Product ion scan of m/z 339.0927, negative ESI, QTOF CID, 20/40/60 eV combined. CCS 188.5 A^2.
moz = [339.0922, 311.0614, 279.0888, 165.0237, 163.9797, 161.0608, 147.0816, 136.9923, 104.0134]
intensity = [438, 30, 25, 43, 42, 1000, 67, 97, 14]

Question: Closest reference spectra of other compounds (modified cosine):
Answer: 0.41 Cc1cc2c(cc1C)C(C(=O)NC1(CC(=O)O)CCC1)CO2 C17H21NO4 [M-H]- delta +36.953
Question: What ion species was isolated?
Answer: [M-H]-
Question: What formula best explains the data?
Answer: C17H16N4O2S
Question: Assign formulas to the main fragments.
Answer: 165.0237 C6H5N4S-; 161.0608 C10H9O2-; 147.0816 C10H11O-; 136.9923 C4HN4S-
Question: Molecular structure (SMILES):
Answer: Cc1cc2c(cc1C)C(C(=O)Nc1nc3n(c1C#N)CCS3)CO2
